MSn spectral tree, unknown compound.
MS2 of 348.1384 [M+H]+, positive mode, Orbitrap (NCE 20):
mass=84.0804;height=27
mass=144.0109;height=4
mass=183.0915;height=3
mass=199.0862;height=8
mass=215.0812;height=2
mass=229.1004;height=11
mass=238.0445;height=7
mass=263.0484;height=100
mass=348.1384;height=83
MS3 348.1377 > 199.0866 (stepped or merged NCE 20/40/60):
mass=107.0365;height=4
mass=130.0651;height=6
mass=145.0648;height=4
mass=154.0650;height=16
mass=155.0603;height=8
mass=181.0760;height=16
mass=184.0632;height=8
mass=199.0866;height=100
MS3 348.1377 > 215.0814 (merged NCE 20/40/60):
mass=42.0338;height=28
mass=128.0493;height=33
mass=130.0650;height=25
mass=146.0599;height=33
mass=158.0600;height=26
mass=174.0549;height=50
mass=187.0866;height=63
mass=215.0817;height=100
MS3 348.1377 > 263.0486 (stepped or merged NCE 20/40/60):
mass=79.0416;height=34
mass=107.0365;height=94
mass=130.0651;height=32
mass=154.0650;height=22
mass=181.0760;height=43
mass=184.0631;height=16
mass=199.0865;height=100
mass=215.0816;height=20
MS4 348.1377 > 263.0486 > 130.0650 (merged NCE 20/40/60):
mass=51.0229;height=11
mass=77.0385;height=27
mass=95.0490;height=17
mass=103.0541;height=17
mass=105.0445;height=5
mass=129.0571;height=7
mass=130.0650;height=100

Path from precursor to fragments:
C17H22N3O3S+ -(C5H11NO2S)-> C12H11N2O+
C17H22N3O3S+ -(C5H11N)-> C12H11N2O3S+
Molecular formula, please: C17H21N3O3S. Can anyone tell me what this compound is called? 1-METHYL-N-PHENYL-4-(PIPERIDINE-1-SULFONYL)-1H-PYRROLE-2-CARBOXAMIDE. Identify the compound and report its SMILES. C1CCN(S(=O)(=O)c2cc(C(=O)Nc3ccccc3)n(C)c2)CC1.
